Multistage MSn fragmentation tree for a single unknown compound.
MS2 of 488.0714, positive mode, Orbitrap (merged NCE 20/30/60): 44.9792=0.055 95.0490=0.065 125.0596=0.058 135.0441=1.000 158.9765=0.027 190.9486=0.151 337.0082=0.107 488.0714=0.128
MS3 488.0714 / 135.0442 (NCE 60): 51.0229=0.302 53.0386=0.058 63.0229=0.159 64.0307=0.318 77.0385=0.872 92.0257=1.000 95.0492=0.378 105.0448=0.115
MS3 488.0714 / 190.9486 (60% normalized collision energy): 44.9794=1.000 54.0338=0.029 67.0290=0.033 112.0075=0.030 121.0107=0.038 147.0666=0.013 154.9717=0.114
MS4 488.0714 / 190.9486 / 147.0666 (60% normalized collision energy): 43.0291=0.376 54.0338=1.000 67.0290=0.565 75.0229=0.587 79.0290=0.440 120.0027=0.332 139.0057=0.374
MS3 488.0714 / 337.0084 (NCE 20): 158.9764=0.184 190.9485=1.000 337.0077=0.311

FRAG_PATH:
C22H20Cl2N5O2S+, minus C14H13Cl2N5S gives C8H7O2+
C22H20Cl2N5O2S+, minus C15H15N5O2 gives C7H5Cl2S+
Adduct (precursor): [M+H]+. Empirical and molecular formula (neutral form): C22H19Cl2N5O2S. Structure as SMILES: n1nc2ccc(SCc3ccc(Cl)cc3Cl)nn2c1CCNC(=O)c1ccc(OC)cc1.
